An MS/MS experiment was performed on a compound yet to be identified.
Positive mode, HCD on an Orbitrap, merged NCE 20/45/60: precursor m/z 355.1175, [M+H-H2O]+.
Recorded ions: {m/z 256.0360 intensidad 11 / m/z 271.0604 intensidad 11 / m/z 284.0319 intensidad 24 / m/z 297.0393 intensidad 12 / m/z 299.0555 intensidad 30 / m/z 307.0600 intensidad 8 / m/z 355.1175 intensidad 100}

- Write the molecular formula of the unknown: C20H20O7
- NP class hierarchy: Shikimates and Phenylpropanoids; Flavonoids; Flavones
- Give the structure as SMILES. COc1cc(OC)c2c(=O)cc(-c3cc(OC)c(OC)c(OC)c3)oc2c1
- Proposed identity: 5,7,3',4',5'-Pentamethoxyflavone
- Taxonomic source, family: Rutaceae
